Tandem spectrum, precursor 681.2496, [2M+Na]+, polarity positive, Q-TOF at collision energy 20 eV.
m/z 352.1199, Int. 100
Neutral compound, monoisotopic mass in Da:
329.1297
Molecular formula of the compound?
C15H23NO5S
